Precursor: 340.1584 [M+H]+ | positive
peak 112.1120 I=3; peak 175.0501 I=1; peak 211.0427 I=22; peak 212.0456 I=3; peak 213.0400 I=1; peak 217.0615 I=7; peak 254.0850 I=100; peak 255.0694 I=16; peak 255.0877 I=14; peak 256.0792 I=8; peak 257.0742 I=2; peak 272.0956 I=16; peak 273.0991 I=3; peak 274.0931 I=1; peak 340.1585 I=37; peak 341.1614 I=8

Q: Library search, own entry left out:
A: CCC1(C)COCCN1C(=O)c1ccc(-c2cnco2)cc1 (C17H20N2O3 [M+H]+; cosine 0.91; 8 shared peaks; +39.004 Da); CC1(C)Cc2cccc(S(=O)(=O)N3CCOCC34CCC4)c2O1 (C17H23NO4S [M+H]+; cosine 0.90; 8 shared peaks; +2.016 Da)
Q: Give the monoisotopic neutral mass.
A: 339.1504
Q: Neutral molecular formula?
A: C17H25NO4S
Q: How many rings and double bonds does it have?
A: 6
Q: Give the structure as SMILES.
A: CCc1ccc(C(=O)N2CCOCC2(C)CC)cc1S(C)(=O)=O
Q: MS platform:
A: Bruker timsTOF Pro 2
Q: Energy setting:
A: 20 eV
Q: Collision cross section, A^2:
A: 183.3
